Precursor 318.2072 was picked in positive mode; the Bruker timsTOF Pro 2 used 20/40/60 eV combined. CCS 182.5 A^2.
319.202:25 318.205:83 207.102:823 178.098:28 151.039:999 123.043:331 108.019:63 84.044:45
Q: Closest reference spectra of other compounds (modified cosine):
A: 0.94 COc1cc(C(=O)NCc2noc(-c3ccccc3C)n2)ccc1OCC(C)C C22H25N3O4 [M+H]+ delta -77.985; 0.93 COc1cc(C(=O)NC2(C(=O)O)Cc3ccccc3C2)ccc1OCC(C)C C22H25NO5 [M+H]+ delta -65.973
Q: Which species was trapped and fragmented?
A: [M+H-NH3]+
Q: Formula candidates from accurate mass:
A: C19H30N2O3 (+2.5 ppm), C13H31N6O2P (+5.6 ppm), C16H34N2O3S (-7.6 ppm), C19H33ClF2 (+7.7 ppm); 16 CHNOPSFCl formulas within 10 ppm
Q: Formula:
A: C19H30N2O3
Q: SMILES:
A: O=C(c1ccc(OCC(C)C)c(OC)c1)N1CCCC(C(C)N)C1
